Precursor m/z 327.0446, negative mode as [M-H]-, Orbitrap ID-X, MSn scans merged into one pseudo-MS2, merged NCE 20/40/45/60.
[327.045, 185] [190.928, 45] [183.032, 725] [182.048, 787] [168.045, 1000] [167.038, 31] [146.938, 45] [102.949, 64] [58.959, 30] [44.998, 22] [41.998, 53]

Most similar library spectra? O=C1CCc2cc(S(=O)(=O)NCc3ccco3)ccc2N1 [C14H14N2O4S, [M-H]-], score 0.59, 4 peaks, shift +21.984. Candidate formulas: C16H12N2O4S (+0.3 ppm), C8H14ClFN6O3S (-0.6 ppm), C16H9F5O2 (-1.2 ppm), C12H19F2O2PS2 (-4.1 ppm); 56 CHNOPSFCl formulas within 5 ppm. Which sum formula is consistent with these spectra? C16H12N2O4S. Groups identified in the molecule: lactam, sulfonamide, benzene ring, furan. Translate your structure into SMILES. O=C1Nc2ccc(S(=O)(=O)NCc3ccco3)c3cccc1c23.
